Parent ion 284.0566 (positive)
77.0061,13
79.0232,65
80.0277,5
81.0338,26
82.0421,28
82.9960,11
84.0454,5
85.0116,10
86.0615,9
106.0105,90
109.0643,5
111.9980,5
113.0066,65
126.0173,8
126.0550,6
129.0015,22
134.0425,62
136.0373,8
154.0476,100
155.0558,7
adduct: [M+H]+
formula: C10H12F3NO3S
fragments: 154.0476 C5H7F3NO+, 106.0105 C3H2F2NO+, 79.0232 C2H7OS+
groups: amide, furan, trifluoromethyl
smiles: Cc1occc1S(=O)C(C)C(=O)NCC(F)(F)F
name: 2-[(2-methylfuran-3-yl)sulfinyl]-N-(2,2,2-trifluoroethyl)propanamide
instrument: Bruker timsTOF Pro 2
collision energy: 60 eV
ccs: 151.5
